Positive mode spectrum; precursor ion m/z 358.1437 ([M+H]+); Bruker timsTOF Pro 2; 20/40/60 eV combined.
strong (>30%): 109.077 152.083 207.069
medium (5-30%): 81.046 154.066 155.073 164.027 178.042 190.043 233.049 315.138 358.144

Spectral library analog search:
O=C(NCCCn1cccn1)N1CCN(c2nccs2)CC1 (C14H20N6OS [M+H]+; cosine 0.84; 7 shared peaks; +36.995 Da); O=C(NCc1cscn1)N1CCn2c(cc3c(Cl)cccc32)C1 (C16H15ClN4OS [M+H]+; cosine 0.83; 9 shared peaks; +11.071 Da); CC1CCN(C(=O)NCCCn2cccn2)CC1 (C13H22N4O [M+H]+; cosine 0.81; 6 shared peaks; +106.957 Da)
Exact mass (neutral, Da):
357.1356
Possible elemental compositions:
C15H21ClFN5O2 (-1.0 ppm), C18H20ClN5O (+2.2 ppm), C18H28ClNS2 (+3.5 ppm), C11H23N3O10 (-5.4 ppm), C11H25ClN5O4P (+8.8 ppm); 72 CHNOPSFCl formulas within 10 ppm
Anyone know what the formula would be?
C18H20ClN5O
For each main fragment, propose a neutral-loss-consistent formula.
233.049 C12H10ClN2O+; 207.069 C11H12ClN2+; 190.043 C11H9ClN+; 164.027 C9H7ClN+; 155.073 C11H9N+; 152.083 C7H10N3O+; 109.077 C6H9N2+; 81.046 C4H5N2+
Structure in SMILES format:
c12cccc(Cl)c1cc1n2CCN(C(=O)NCc2ccn(CC)n2)C1
Molecule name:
9-chloro-N-[(1-ethyl-1H-pyrazol-3-yl)methyl]-1H,2H,3H,4H-pyrazino[1,2-a]indole-2-carboxamide
